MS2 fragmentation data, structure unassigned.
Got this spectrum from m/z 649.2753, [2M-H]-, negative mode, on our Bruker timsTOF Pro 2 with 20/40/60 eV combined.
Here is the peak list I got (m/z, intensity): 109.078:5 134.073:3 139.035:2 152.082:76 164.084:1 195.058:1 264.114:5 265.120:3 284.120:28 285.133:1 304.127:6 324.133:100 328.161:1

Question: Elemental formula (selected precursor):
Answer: C32H35F6N6O2-
Question: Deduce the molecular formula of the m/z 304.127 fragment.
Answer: C16H16F2N3O-
Question: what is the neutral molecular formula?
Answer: C16H18F3N3O
Question: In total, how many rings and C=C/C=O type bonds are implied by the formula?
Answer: 8
Question: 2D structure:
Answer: CCCc1cc(C(=O)NCC(c2ccccc2)C(F)(F)F)[nH]n1
